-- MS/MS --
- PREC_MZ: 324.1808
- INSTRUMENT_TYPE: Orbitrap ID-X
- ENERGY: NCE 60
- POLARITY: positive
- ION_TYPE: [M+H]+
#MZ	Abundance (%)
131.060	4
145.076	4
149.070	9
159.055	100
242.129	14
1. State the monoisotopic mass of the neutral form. 323.1746
2. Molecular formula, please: C18H21N5O
3. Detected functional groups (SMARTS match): amide; benzene ring; pyrrolidine; imidazole
4. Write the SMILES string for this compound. C1CCN(C(=O)c2ccc3c(c2)ncn3C)C1Cn1ccnc1C
